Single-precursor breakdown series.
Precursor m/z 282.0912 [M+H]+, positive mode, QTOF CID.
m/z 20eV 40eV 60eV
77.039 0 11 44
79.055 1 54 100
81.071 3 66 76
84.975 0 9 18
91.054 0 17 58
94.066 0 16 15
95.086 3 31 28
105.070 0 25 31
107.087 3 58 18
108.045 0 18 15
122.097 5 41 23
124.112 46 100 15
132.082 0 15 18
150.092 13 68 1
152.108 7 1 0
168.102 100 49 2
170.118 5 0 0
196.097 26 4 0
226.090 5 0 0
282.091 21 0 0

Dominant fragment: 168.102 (C9H14NO2+) at low energy, 79.055 (C6H7+) at high energy.
1. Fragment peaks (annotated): 196.097 C10H14NO3+, 168.102 C9H14NO2+, 150.092 C9H12NO+, 124.112 C8H14N+, 122.097 C8H12N+, 108.045 C6H6NO+, 107.087 C8H11+, 105.070 C8H9+
2. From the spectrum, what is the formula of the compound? C12H15N3O3S
3. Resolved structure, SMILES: O=C(O)C1CC2CCCCC2N1C(=O)c1cnns1
